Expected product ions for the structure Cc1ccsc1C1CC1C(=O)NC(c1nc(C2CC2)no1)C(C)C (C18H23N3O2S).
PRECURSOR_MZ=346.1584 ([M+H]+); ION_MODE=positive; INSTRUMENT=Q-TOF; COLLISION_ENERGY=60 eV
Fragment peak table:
77.0395:0.23 | 78.0468:0.08 | 91.0548:0.29 | 93.0704:0.14 | 97.0113:1.00 | 103.0548:0.62 | 104.0623:0.34 | 109.0112:0.08 | 111.0269:0.07 | 121.0114:0.11 | 122.0191:0.42 | 131.0498:0.51 | 132.0571:0.30 | 135.0269:0.20 | 137.0425:0.60 | 147.0269:0.12 | 150.0140:0.71 | 165.0378:0.08.
CCS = 187.8
